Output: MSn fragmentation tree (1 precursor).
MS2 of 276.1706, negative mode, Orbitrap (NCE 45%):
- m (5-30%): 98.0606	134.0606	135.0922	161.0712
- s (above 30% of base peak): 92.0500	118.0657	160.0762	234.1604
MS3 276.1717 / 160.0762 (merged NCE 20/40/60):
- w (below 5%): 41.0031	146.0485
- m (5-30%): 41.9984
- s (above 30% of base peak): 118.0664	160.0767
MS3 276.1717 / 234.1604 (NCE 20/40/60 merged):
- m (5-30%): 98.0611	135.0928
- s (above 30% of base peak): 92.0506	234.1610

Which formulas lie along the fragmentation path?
C15H22N3O2-, minus C5H12N2O gives C10H10NO-
C15H22N3O2-, minus C2H2O gives C13H20N3O-
{"adduct": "[M-H]-", "formula": "C15H23N3O2", "smiles": "CNCCCC(=O)NC(C)c1cccc(NC(C)=O)c1"}
